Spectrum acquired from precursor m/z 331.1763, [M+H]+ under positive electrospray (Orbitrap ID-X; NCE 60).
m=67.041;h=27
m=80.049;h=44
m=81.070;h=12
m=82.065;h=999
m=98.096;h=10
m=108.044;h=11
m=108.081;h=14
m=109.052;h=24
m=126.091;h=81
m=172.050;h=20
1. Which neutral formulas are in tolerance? C17H22N4O3 (-0.5 ppm), C11H23N8O2P (+2.6 ppm), C10H19FN10O2 (+4.2 ppm); 21 CHNOPSFCl formulas within 5 ppm
2. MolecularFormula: C17H22N4O3
3. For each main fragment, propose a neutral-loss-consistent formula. 126.091 C7H12NO+; 82.065 C5H8N+; 80.049 C5H6N+
4. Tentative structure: Cc1noc(COc2ccc(NC(=O)CCC3CCNC3)cc2)n1
